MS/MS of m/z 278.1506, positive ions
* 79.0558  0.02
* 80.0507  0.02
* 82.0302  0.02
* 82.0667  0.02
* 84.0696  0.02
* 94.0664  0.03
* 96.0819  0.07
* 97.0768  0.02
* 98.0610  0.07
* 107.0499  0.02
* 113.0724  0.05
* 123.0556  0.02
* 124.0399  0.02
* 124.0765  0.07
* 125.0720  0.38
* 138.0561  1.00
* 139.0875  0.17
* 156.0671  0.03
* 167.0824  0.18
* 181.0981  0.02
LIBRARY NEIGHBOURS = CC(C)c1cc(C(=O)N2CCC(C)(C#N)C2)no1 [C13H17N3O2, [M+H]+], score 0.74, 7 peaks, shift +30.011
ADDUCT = [M+H]+
FORMULA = C14H19N3O3
RDBE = 7
NAME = 2-[5-(propan-2-yl)-1,2-oxazole-3-carbonyl]-octahydropyrrolo[1,2-a]pyrazin-6-one
SMILES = CC(C)c1cc(C(=O)N2CCN3C(=O)CCC3C2)no1
INSTRUMENT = Bruker timsTOF Pro 2
COLLISION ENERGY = 40 eV
CCS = 169.6
